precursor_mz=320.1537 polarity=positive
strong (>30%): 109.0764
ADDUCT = [M+H]+
CANDIDATE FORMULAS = C15H27ClNO2P (-1.2 ppm), C10H24F2N3O4P (-2.6 ppm), C17H22ClN3O (+4.0 ppm), C20H18FN3 (-6.4 ppm), C7H17F4N9O (-8.8 ppm); 31 CHNOPSFCl formulas within 10 ppm
FORMULA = C17H22ClN3O
GROUPS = alcohol; tertiary amine; benzene ring; pyrrolidine; pyrazole; aryl chloride
SMILES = Cc1cnn(C)c1CN1CC(CO)C(c2ccc(Cl)cc2)C1
INSTRUMENT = Bruker timsTOF Pro 2
COLLISION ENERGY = 40 eV
